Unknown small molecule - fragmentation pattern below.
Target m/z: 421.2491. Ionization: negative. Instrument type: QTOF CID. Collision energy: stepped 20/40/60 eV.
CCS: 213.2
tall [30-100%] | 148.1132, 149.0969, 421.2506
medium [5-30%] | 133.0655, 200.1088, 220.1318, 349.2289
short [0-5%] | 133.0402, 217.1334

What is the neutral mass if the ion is [M-H]-? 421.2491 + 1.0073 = 422.2564 Da.
58 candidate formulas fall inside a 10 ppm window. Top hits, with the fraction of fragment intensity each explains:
C21H35ClN6O +0.7 ppm, 100%
C20H35N6O2P +1.1 ppm, 100%
C26H34N2O3 -1.3 ppm, 100%
C22H30N8O +5.0 ppm, 100%
C26H34N2O3 and C22H30N8O tie on the fragments. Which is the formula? C26H34N2O3 (-1.3 ppm, RDBE 11).
Identify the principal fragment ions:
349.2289 C23H29N2O-, loss of C3H4O2
220.1318 C13H18NO2-, loss of C13H15NO
149.0969 C10H13O-, loss of C16H20N2O2
148.1132 C10H14N-, loss of C16H19NO3
133.0655 C9H9O-, loss of C17H24N2O2
Annotation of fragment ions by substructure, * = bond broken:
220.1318 *N(*)C(=O)C(C)Oc1cccc(C(C)(C)C)c1
149.0969 *Oc1cccc(C(C)(C)C)c1
We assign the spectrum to N-benzyl-1-[2-(3-tert-butylphenoxy)propanoyl]piperidine-4-carboxamide, formula C26H34N2O3, SMILES CC(Oc1cccc(C(C)(C)C)c1)C(=O)N1CCC(C(=O)NCc2ccccc2)CC1.
